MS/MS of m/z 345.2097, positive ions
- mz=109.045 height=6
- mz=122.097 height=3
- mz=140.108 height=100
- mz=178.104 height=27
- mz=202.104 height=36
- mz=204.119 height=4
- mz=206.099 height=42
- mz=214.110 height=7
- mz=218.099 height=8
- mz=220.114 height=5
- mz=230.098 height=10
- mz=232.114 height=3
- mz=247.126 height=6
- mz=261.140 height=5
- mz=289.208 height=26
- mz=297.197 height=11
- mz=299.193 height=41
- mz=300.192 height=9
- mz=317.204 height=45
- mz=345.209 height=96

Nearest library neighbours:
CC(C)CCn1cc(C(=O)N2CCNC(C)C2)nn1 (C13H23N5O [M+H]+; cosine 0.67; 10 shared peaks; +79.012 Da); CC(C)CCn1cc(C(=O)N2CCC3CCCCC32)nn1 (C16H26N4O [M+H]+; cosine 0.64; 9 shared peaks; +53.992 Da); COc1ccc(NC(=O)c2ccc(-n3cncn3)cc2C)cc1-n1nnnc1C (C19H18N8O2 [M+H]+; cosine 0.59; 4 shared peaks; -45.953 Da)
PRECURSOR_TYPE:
[M+H]+
Give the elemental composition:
C19H25FN4O
Peak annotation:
206.099 C12H13FNO+, 178.104 C11H13FN+, 109.045 C7H6F+
Diagnostic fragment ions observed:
109.045 = fluorobenzyl
Functional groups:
amide, benzene ring, pyrrolidine, aryl fluoride
What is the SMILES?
CC(C)CCn1cc(C(=O)N2CCCC2Cc2ccc(F)cc2)nn1
Which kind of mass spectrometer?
Bruker timsTOF Pro 2
Energy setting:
20 eV
Collision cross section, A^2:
182.7
